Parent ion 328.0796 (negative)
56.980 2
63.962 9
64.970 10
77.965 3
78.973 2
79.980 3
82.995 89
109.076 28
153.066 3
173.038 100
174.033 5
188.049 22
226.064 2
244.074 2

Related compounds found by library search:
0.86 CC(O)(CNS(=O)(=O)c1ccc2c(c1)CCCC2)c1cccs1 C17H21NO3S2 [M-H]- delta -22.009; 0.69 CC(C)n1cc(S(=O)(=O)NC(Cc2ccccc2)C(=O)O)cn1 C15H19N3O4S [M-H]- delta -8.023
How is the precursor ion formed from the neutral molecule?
[M-H]-
Which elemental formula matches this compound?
C13H19N3O3S2
Parent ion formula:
C13H18N3O3S2-
Molecular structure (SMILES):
Cc1nn(C)c(C)c1S(=O)(=O)NCC(C)(O)c1cccs1
MS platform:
Orbitrap ID-X
Which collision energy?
NCE 60%
